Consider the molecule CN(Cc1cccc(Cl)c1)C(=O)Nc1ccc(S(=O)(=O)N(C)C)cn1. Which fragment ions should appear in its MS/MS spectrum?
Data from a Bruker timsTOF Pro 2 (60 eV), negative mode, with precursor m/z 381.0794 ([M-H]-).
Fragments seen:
Ion m/z	215.038	119.026	194.085	155.999	91.031	108.033	103.029	135.994	63.964	78.035	231.032	105.046
rel. int.	100	11	11	9	7	6	6	5	4	4	3	2
ann	-	C6H3N2O-	-	-	C5H3N2-	-	C6H3N2-	C7H3ClN-	O2S-	C5H4N-	-	C6H5N2-
CCS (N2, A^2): 195.3
